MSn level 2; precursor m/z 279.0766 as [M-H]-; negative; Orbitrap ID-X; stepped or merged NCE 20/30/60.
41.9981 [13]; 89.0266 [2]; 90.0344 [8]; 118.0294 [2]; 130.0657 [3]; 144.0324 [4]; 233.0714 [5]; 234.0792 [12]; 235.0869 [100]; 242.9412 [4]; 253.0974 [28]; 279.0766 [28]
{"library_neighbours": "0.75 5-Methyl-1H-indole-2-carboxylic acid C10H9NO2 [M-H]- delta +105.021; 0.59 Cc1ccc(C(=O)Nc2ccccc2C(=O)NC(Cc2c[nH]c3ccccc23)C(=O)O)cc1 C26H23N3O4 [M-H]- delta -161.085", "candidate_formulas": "C12H16F3O2P (-0.4 ppm), C11H21ClN2S2 (+1.5 ppm), C16H15ClF2 (+3.0 ppm), C16H12N2O3 (-3.3 ppm), C10H17ClN2O5 (+4.6 ppm); 17 CHNOPSFCl formulas within 5 ppm", "formula": "C16H12N2O3", "rdbe": "12", "smiles": "Cc1ccc(-c2noc(-c3ccc(C(=O)O)cc3)n2)cc1"}
